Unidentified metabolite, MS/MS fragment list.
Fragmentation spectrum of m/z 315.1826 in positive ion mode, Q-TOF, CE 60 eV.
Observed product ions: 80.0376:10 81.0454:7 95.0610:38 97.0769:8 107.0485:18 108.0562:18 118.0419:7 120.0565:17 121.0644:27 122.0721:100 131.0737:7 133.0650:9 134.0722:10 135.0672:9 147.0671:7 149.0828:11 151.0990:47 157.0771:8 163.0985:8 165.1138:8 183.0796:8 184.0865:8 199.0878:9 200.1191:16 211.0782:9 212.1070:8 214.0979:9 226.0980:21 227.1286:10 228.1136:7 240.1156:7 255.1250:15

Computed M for [M+H]+: 315.1826 - 1.0073 = 314.1753
Only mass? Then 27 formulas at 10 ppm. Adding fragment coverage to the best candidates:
C15H27N2O3P -1.9 ppm, 90%
C17H22N4O2 +3.3 ppm, 100%
C10H19FN10O +8.2 ppm, 98%
Parsimony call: C17H22N4O2 (+3.3 ppm, RDBE 9) beats C10H19FN10O, which covers the fragments equally but needs more heteroatom kinds.
Diagnostic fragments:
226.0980 C13H12N3O+, loss of C4H11NO
151.0990 C7H11N4+, loss of C10H12O2
122.0721 C6H8N3+, loss of C11H15NO2
121.0644 C8H9O+, loss of C9H14N4O
107.0485 C7H7O+, loss of C10H16N4O
Putative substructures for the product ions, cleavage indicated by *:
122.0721 *c1ccnc(N(C)C)n1
121.0644 *C(*)c1cccc(OC)c1
107.0485 *c1cccc(OC)c1
What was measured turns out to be COc1cccc(C2CN(c3ccnc(N(C)C)n3)CCO2)c1, i.e. C17H22N4O2.
Chiral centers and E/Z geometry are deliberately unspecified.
